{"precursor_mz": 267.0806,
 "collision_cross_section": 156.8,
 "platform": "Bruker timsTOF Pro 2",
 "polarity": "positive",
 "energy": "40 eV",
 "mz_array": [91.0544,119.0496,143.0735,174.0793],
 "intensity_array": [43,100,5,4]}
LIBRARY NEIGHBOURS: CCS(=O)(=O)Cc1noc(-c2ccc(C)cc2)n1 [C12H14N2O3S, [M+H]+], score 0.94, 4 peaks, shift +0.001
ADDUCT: [M+H]+
CANDIDATE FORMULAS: C12H14N2O3S (+3.0 ppm), C8H14N2O8 (-6.4 ppm), C5H14F3N4O3P (-8.4 ppm); 33 CHNOPSFCl formulas within 10 ppm
FORMULA: C12H14N2O3S
SMILES: CCS(=O)(=O)Cc1noc(-c2cccc(C)c2)n1
